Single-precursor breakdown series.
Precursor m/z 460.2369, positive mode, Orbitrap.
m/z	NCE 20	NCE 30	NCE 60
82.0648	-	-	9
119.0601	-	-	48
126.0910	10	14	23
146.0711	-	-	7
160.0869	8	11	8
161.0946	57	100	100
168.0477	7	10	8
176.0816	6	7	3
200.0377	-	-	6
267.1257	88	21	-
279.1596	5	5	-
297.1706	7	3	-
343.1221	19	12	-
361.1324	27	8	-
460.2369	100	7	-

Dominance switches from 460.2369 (C23H34N5O3S+) to 161.0946 (C9H11N3+) across the collision energy range.
Adduct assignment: [M+H]+
Main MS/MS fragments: 361.1324 C17H21N4O3S+, 343.1221 C17H19N4O2S+, 267.1257 C12H19N4OS+, 161.0946 C9H11N3+, 160.0869 C9H10N3+, 126.0910 C7H12NO+, 119.0601 C7H7N2+
Determine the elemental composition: C23H33N5O3S
Proposed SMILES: Cc1c(C(=O)N2CCC(C)CC2)c(S(=O)(=O)N2CCN(c3ccccn3)CC2)c(C)n1C
Title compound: 1-(PYRIDIN-2-YL)-4-{[1,2,5-TRIMETHYL-4-(4-METHYLPIPERIDINE-1-CARBONYL)-1H-PYRROL-3-YL]SULFONYL}PIPERAZINE
